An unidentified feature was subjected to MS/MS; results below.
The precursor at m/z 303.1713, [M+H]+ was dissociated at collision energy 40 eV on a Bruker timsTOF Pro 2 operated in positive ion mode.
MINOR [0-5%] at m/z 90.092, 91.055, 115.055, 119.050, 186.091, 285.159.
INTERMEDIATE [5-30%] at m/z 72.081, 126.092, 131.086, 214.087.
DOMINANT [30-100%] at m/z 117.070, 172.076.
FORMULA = C17H22N2O3
SMILES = Cc1ccc(-c2cnc(CCC(=O)N(C)C(C)CO)o2)cc1
